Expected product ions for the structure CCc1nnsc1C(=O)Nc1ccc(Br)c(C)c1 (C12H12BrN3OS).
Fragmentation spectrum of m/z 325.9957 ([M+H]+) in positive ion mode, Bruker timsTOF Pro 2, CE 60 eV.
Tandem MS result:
# TALL
70.995 100.010 [C3H4N2S+] 104.049 [C7H6N+] 115.033 [C4H7N2S+]
# MEDIUM
78.046 89.039 [C7H5+] 90.047 [C7H6+] 104.053 105.059 [C7H7N+] 130.067 133.053 [C8H7NO+] 156.080 158.967 162.973 175.046 183.974 [C7H7BrN+] 183.980 185.972 202.034
Ion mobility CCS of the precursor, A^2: 163.8
